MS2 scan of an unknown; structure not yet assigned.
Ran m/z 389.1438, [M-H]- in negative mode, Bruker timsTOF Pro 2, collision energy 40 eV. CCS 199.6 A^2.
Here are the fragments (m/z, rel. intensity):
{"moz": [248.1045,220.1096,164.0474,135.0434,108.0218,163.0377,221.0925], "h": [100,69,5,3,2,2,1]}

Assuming [M-H]-, what neutral mass results? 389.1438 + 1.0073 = 390.1511 Da.
Got 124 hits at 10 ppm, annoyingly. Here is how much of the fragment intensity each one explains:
C14H18N10O4 -0.4 ppm, 100%
C19H20F2N4O3 +1.9 ppm, 100%
C13H22N6O8 +3.0 ppm, 100%
In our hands C19H20F2N4O3 and C14H18N10O4 covered the product ions equally; we went with C19H20F2N4O3 (+1.9 ppm, RDBE 11).
Explained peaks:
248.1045 C12H14N3O3-, loss of C7H5F2N
220.1096 C11H14N3O2-, loss of C8H5F2NO
Putative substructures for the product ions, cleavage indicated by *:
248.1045 *C(=O)CC(*)C(=O)Nc1cnn(CC2CCCO2)c1
Everything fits O=C(Nc1cnn(CC2CCCO2)c1)C1CC(=O)N(c2ccc(F)cc2F)C1, a C19H20F2N4O3 molecule.
